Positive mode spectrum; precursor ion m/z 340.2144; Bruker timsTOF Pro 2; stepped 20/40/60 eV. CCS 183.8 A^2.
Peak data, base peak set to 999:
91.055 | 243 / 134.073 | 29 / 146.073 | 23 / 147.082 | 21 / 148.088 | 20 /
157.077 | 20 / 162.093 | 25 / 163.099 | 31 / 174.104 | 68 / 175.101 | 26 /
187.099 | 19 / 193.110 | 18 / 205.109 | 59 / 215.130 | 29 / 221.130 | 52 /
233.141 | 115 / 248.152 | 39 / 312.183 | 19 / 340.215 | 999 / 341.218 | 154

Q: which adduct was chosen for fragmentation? [M+H]+
What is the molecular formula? C19H25N5O
What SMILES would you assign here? CNC(=O)c1nc(C)c(C)c(N2CCC(NCc3ccccc3)C2)n1
